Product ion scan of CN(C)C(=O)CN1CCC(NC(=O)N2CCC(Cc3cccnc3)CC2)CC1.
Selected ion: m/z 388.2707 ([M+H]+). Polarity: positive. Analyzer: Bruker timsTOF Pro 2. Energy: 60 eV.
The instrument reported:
30-100% at m/z 139.088 [C7H11N2O+].
5-30% at m/z 92.050 [C6H6N+], 96.082 [C6H10N+], 146.097 [C10H12N+], 203.119 [C12H15N2O+].
0-5% at m/z 93.057 [C6H7N+], 96.045 [C5H6NO+], 106.066 [C7H8N+], 118.066 [C8H8N+], 131.074 [C9H9N+], 132.082 [C9H10N+], 160.113 [C11H14N+].
Collision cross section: 192.6
